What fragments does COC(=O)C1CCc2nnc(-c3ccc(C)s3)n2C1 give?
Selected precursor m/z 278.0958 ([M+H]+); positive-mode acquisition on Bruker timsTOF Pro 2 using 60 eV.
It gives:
- TALL: 124.022
- MEDIUM: 97.011 218.075 179.052 122.006 78.034 123.014 112.023 138.024 80.050 95.061 192.060 139.034
- SHORT: 137.018 203.051 125.006
